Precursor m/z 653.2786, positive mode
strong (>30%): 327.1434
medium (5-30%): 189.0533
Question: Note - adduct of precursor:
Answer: [2M+H]+
Question: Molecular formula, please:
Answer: C15H17F3N4O
Question: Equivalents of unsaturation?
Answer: 8
Question: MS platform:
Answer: Bruker timsTOF Pro 2
Question: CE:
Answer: stepped 20/40/60 eV
Question: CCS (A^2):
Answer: 251.8
